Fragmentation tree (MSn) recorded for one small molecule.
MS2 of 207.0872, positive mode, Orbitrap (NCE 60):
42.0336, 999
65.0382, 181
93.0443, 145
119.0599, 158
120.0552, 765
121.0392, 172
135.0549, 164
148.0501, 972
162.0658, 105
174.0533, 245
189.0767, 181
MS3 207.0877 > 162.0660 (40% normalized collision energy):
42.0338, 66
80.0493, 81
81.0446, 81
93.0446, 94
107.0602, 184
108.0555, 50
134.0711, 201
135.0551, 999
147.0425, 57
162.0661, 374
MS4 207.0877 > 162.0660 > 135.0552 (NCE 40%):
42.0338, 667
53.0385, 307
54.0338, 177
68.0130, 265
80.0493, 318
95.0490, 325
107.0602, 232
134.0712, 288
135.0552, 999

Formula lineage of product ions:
C9H11N4O2+ -(CH3NO)-> C8H8N3O+ -(CHN)-> C7H7N2O+
Adduct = [M+H]+
Formula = C9H10N4O2
Smiles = Cn1cc(-c2nn(C)cc2C(=O)O)cn1
